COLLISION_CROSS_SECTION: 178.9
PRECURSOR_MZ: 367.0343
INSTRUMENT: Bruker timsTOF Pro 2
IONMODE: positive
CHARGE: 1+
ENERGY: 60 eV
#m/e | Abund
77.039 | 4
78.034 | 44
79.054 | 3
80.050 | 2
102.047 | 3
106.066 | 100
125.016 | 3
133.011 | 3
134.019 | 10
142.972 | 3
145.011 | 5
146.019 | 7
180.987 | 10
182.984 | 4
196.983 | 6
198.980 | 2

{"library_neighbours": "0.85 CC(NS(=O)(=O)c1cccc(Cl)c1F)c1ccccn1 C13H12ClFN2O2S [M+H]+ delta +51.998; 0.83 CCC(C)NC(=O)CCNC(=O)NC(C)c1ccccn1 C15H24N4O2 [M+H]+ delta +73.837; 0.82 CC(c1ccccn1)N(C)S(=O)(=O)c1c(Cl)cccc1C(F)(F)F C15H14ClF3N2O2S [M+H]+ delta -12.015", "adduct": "[M+H]+", "formula": "C16H15ClN2O2S2", "fragments": "180.987 C9H6ClS+; 146.019 C9H6S+; 145.011 C9H5S+; 106.066 C7H8N+; 78.034 C5H4N+; 77.039 C6H5+", "diagnostic_ions": "125.016 = chlorobenzyl, 77.039 = phenyl", "groups": "sulfonamide, benzene ring, pyridine, thiophene, aryl chloride", "smiles": "Cc1sc2ccc(Cl)cc2c1S(=O)(=O)NC(C)c1ccccn1"}
